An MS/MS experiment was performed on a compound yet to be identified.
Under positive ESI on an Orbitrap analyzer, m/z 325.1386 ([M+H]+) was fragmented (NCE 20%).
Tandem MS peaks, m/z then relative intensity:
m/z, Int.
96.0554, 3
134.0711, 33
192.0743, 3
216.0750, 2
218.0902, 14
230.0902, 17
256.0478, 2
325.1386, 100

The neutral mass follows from [M+H]+ as 325.1386 - 1.0073 = 324.1313 Da.
For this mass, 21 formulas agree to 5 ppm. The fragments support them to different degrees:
C9H21FN8S2 -0.4 ppm, 52%
C14H15F3N6 +0.9 ppm, 98%
C11H16F4N6O -2.6 ppm, 98%
C11H17ClN10 -4.0 ppm, 73%
Tied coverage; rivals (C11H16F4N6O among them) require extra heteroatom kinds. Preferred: C14H15F3N6, +0.9 ppm, RDBE 9.
Interpretation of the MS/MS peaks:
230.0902 C10H11F3N3+, loss of C4H5N3
218.0902 C9H11F3N3+, loss of C5H5N3
134.0711 C7H8N3+, loss of C7H8F3N3
Pretty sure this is Cc1nc(N(C)C2CN(c3cnccn3)C2)cc(C(F)(F)F)n1 - formula checks out as C14H15F3N6.
Exact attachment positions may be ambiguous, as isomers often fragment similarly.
